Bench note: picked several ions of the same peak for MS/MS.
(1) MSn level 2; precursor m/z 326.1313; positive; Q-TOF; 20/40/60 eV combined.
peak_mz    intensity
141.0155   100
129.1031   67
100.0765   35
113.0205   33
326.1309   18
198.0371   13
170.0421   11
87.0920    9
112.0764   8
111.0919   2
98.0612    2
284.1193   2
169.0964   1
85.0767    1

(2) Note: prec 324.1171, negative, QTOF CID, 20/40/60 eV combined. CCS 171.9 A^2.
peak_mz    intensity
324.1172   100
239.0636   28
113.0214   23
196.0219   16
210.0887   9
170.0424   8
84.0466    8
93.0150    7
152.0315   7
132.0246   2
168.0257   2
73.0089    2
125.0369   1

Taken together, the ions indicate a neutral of 325.1240 from 326.1313 as [M+H]+; 325.1244 from 324.1171 as [M-H]-.
Deduce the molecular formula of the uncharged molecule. C15H17F2N3O3. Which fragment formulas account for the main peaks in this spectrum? from the [M+H]+ precursor, 198.0371 C9H6F2NO2+, 141.0155 C7H3F2O+, 129.1031 C6H13N2O+, 113.0205 C6H3F2+, 100.0765 C5H10NO+. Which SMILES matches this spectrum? CN1CCN(C(=O)CNC(=O)c2ccc(F)c(F)c2)CCC1=O.
